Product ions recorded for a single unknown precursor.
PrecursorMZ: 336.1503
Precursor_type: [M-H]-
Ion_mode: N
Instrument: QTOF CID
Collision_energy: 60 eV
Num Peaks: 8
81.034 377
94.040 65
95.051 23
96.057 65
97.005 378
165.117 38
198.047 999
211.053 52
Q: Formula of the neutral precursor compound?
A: C15H23N5O2S
Q: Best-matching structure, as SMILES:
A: Cn1ccc(N2CCCC(NC(=O)NCC3CCSC3)C2=O)n1
